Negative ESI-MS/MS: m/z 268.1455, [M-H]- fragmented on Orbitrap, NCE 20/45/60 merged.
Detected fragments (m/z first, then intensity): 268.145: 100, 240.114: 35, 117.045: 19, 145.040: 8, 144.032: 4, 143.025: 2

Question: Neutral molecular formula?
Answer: C16H19N3O
Question: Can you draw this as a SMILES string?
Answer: O=C(c1c[nH]c2cccnc12)N1CCCC1C1CCC1
